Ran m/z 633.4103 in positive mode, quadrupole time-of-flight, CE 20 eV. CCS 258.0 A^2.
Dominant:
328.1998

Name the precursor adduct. [2M+Na]+. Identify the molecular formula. C17H27N3O2. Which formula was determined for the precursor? C34H54N6NaO4+.
